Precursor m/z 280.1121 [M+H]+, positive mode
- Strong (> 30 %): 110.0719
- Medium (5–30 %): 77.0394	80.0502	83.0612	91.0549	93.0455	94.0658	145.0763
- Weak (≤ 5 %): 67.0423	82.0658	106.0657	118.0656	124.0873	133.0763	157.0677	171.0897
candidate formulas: C11H11F2N7 (+1.5 ppm), C13H17N3O2S (+2.4 ppm), C12H22ClNO2S (-4.1 ppm), C14H18NO3P (+8.6 ppm), C10H21N3O2S2 (-9.7 ppm); 24 CHNOPSFCl formulas within 10 ppm
formula: C13H17N3O2S
fragments: 124.0873 C6H10N3+, 110.0719 C5H8N3+, 94.0658 C6H8N+, 93.0455 C5H5N2+, 91.0549 C7H7+, 80.0502 C5H6N+, 77.0394 C6H5+
diagnostic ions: 77.0394 = phenyl
groups: sulfonamide, benzene ring, pyrazole
smiles: Cc1ccc(S(=O)(=O)Nc2cc(C(C)C)n[nH]2)cc1
instrument: Bruker timsTOF Pro 2
collision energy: 60 eV
ccs: 168.4
